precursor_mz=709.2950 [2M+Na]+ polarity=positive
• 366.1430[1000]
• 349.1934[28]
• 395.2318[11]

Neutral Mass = 343.1532
Formula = C18H21N3O4
Precursor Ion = C36H42N6NaO8+
Instrument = Bruker timsTOF Pro 2
Collision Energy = 20/40/60 eV combined
Ccs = 263.4
